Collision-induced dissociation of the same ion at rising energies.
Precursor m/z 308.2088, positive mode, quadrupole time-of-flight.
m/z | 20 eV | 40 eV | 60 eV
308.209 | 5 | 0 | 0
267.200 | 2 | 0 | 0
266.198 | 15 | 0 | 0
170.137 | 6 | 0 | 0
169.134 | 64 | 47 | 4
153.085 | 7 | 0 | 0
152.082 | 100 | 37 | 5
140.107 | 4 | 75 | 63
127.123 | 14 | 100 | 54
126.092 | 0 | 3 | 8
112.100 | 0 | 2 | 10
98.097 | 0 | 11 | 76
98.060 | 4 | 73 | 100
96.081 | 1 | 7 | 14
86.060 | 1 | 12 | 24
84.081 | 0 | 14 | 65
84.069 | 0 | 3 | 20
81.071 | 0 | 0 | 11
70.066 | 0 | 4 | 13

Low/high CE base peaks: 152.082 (C7H10N3O+) / 98.060 (C5H8NO+).
What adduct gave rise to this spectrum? [M+H]+. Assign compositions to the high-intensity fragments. 266.198 C13H24N5O+, 169.134 C9H17N2O+, 152.082 C7H10N3O+, 140.107 C8H14NO+, 127.123 C7H15N2+, 112.100 C6H12N2+, 98.097 C6H12N+, 98.060 C5H8NO+. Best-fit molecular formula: C15H25N5O2. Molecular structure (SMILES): CC(=O)N1CCN(Cc2nnc(N3CCCC3)o2)CC1(C)C.
